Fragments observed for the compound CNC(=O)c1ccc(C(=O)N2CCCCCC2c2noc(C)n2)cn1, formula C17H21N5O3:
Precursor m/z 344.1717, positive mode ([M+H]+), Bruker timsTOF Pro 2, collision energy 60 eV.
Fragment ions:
**dominant (above 30% of base peak)** 78.0346, 80.0504, 98.0970, 106.0294, 108.0448, 123.0921, 135.0557, 163.0507
**intermediate (5-30%)** 79.0549, 96.0817, 146.0352, 166.0978
